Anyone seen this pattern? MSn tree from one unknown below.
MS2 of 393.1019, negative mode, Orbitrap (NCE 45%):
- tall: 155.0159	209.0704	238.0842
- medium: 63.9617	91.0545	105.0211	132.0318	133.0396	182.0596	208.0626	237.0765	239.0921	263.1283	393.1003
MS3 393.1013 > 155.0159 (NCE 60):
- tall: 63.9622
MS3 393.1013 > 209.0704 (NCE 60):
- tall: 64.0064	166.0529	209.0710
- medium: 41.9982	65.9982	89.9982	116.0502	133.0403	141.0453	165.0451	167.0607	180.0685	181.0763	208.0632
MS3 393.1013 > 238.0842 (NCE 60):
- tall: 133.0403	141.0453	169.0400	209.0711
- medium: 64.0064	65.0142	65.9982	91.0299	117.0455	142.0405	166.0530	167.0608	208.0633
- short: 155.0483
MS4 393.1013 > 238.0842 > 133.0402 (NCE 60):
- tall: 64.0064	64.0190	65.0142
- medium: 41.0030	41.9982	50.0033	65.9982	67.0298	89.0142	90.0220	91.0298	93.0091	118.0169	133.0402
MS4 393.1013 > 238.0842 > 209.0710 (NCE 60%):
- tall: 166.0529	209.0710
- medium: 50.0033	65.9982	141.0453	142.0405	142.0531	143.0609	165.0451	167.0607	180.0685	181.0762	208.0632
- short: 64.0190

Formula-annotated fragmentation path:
C20H17N4O3S- -(C7H7O2S)-> C13H10N4O- -(C6H5N2)-> C7H5N2O-
C20H17N4O3S- -(C7H7O2S)-> C13H10N4O- -(HN2)-> C13H9N2O-
Which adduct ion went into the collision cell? [M-H]-
Chemical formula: C20H18N4O3S
Deduced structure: Cc1ccc(S(=O)(=O)c2c(Nc3ccccc3)[nH]n3c(=O)cc(C)nc23)cc1
